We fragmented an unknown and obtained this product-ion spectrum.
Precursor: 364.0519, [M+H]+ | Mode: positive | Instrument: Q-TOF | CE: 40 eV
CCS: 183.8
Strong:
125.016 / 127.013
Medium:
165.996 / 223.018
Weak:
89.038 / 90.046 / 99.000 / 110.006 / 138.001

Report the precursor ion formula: C16H15ClN3O3S+. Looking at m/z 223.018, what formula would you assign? C9H7N2O3S+. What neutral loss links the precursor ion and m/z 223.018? C7H8ClN. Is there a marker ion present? 125.016 = chlorobenzyl. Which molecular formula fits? C16H14ClN3O3S. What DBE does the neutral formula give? 11. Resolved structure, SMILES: Cn1c(=O)c2cc(C(=O)NCc3ccccc3Cl)sc2n(C)c1=O.
